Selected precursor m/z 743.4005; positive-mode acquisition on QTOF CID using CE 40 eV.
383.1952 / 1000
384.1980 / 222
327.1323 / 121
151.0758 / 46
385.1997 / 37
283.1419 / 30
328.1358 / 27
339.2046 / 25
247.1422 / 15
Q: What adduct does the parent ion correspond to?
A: [2M+Na]+
Q: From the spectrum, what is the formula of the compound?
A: C20H28N2O4
Q: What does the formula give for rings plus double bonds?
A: 8
Q: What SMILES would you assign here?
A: COc1ccc(COC(=O)c2cc(C(C)C)n(C(C)(C)C)n2)cc1OC
Q: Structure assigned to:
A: (3,4-dimethoxyphenyl)methyl 1-tert-butyl-5-(propan-2-yl)-1H-pyrazole-3-carboxylate
